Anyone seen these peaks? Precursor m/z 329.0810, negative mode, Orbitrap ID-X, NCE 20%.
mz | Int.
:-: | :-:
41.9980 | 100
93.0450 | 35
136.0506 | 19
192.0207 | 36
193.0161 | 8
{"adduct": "[M-H]-", "candidate_formulas": "C16H15ClN4O2 (-0.2 ppm), C11H20FO8P (+0.9 ppm), C13H15F5O4 (-2.3 ppm); 40 CHNOPSFCl formulas within 5 ppm", "formula": "C16H15ClN4O2", "precursor_ion": "C16H14ClN4O2-", "diagnostic_ions": "41.9980 = cyanate", "smiles": "O=C(Nc1cccnc1)NC1CC(=O)N(c2ccc(Cl)cc2)C1"}
